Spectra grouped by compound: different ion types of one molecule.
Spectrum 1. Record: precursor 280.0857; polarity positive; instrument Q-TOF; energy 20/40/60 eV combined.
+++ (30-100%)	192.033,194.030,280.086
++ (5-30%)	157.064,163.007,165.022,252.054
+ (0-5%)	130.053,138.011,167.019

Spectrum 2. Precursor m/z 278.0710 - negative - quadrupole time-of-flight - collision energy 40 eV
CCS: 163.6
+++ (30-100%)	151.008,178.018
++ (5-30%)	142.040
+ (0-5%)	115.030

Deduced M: 279.0784 from 280.0857 as [M+H]+; 279.0783 from 278.0710 as [M-H]-.
formula: C13H14ClN3O2
fragments: from the [M+H]+ precursor, 252.054 C11H11ClN3O2+; 192.033 C9H7ClN3+; 165.022 C8H6ClN2+; 163.007 C8H4ClN2+; 130.053 C8H6N2+
smiles: CCOC(=O)CCNc1ncnc2cc(Cl)ccc12
name: ethyl 3-[(7-chloroquinazolin-4-yl)amino]propanoate
